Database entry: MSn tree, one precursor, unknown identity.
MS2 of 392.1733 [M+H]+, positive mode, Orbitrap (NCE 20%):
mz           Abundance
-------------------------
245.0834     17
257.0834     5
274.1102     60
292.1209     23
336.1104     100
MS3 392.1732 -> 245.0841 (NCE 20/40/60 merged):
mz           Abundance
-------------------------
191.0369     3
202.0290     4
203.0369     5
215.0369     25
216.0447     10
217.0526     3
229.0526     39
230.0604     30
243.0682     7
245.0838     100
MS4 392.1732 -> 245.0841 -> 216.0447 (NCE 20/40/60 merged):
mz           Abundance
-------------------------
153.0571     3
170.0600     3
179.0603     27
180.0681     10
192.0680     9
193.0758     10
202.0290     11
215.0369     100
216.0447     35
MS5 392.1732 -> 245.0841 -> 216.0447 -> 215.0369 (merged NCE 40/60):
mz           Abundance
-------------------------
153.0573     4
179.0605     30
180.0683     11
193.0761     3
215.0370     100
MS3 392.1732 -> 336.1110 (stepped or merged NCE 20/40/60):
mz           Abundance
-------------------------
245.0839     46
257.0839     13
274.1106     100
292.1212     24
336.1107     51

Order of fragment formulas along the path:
C20H27ClN3O3+ -(C6H13NO3)-> C14H14ClN2+ -(C2H5)-> C12H9ClN2+ -(H)-> C12H8ClN2+
C20H27ClN3O3+ -(C4H8)-> C16H19ClN3O3+
FORMULA: C20H26ClN3O3
SMILES: c1nc(Cl)cc2nc(C(C)(O)C3CCN(C(=O)OC(C)(C)C)CC3)ccc12
